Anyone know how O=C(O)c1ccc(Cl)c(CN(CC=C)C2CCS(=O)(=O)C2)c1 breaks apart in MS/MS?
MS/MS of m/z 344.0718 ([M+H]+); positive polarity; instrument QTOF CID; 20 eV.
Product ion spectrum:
153.0106 8
165.0472 4
169.0057 100
174.0589 4
209.0370 7
286.0303 3
302.0257 3
326.0619 22
344.0724 52
